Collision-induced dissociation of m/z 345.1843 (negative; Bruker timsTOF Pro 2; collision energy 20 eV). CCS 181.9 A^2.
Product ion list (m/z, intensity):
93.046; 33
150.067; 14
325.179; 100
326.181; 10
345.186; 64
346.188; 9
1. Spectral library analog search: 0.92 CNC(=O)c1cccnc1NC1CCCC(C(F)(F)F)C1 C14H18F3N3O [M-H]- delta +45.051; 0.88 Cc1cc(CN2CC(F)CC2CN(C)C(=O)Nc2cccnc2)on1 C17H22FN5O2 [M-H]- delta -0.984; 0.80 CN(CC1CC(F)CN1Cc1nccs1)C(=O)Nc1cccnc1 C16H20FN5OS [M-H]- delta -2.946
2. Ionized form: [M-H]-
3. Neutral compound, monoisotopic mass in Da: 346.1917
4. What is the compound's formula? C17H23FN6O
5. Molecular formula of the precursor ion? C17H22FN6O-
6. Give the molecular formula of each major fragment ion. 325.179 C17H21N6O-, 150.067 C7H8N3O-, 93.046 C5H5N2-
7. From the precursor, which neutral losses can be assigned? FH (hydrogen fluoride) to 325.179
8. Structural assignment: CN(CC1CC(F)CN1Cc1nccn1C)C(=O)Nc1cccnc1
